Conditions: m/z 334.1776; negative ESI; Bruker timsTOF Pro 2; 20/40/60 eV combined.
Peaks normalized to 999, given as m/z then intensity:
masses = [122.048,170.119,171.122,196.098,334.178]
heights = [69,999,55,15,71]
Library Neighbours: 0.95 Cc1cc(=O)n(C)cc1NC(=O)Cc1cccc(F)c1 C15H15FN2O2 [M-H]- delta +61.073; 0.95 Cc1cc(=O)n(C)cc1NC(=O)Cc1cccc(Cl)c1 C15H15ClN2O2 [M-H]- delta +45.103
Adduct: [M-H]-
Candidate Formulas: C17H25N3O4 (+1.1 ppm), C15H30NO5P (-3.8 ppm), C15H30FN3S2 (-4.9 ppm); 27 CHNOPSFCl formulas within 10 ppm
Formula: C17H25N3O4
Fragments: 170.119 C9H16NO2-, 122.048 C6H6N2O-
Smiles: COc1ccc(NC(=O)NC(C)C2CC(C(=O)O)C2(C)C)c(C)n1
